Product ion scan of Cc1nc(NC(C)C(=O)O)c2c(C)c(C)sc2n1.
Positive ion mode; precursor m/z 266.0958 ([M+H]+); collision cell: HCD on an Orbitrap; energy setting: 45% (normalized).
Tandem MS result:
peak_mz = np.array([220.0903,193.0795,179.0638,177.0482,195.0587,194.0747,178.0322,153.0481,266.0953,152.0530])
int = np.array([100,17,12,7,6,5,4,3,3,2])
